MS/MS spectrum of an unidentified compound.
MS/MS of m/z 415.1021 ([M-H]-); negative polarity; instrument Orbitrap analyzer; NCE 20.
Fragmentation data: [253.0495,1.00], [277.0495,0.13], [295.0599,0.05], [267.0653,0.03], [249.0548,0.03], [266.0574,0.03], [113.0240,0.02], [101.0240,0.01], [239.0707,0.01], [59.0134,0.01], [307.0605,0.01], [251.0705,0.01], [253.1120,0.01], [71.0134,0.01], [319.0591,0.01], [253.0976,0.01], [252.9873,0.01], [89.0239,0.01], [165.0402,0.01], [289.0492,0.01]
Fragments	295.0599 C17H11O5-, 277.0495 C17H9O4-, 267.0653 C16H11O4-, 253.0495 C15H9O4-, 249.0548 C16H9O3-
Neutral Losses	C6H10O5 (an anhydrohexose) to 253.0495
Formula	C21H20O9
Smiles	Cc1cc(OC2OC(CO)C(O)C(O)C2O)c2c(c1)C(=O)c1cccc(O)c1C2=O
Name	Chrysophanein
